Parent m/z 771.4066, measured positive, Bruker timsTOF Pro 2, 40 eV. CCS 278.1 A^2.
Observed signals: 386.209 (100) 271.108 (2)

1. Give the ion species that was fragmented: [2M+H]+
2. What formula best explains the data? C21H27N3O4
3. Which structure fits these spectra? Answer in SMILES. Cc1nn(-c2ccc(C(=O)NC(C)C3CCCO3)cc2)c(C)c1CCC(=O)O
